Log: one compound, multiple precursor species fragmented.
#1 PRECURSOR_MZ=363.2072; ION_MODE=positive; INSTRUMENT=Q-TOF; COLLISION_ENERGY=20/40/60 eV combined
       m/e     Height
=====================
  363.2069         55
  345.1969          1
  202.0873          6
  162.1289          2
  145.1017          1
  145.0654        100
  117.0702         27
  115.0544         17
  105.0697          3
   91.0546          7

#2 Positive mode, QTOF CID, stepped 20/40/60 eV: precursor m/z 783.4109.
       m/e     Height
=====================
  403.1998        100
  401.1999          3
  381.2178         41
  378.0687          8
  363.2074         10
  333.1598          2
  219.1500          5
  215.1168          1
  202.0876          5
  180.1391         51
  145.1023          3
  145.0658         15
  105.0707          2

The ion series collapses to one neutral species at 380.2105 from 363.2072 as [M+H-H2O]+, 380.2108 from 783.4109 as [2M+Na]+.
- Give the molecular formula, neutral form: C23H28N2O3
- Peak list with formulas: from the [2M+Na]+ precursor, 403.1998 C23H28N2NaO3+; 363.2074 C23H27N2O2+; 202.0876 C12H12NO2+; 180.1391 C11H18NO+; 145.0658 C10H9O+
- Identify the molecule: 2-[(2,3-dihydro-1H-inden-5-yl)formamido]-N-{3-hydroxy-2-[(4-methylphenyl)methyl]propyl}acetamide
- Proposed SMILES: N(CC(CO)Cc1ccc(C)cc1)C(=O)CNC(=O)c1ccc2c(c1)CCC2
